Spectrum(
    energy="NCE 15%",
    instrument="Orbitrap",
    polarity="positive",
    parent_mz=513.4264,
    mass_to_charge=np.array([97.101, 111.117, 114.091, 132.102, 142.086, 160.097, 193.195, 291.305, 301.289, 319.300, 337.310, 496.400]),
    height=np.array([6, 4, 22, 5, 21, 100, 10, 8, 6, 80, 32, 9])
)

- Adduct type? [M+NH4]+
- Possible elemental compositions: C29H53NO5 (+0.4 ppm), C27H55F2NO2S (+0.8 ppm), C30H57NS2 (-1.3 ppm), C26H54FNO6 (-1.9 ppm), C22H50FN7O4 (+3.5 ppm); 13 CHNOPSFCl formulas within 5 ppm
- From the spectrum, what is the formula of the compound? C29H53NO5
- Which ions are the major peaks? 337.310 C22H41O2+; 319.300 C22H39O+; 160.097 C7H14NO3+
- How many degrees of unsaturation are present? 4
- Can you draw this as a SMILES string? CCCCCCCCCCCC(CC1OC(=O)C1CCCCCC)OC(=O)C(CC(C)C)NC=O
- Which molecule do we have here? orlistat
